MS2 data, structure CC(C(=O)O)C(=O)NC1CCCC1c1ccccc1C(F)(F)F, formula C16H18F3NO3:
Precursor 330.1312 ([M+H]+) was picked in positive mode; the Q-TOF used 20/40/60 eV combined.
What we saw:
Ion m/z & Relative intensity (%) & ion \\
100.040 & 4 & C4H6NO2+ \\
109.046 & 13 &  \\
152.063 & 9 &  \\
153.071 & 31 &  \\
159.042 & 96 & C8H6F3+ \\
170.097 & 11 & C12H12N+ \\
173.077 & 22 &  \\
185.057 & 3 &  \\
190.103 & 100 &  \\
210.110 & 12 &  \\
213.089 & 38 & C12H12F3+ \\
330.131 & 9 & C16H19F3NO3+ \\
CCS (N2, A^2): 167.8
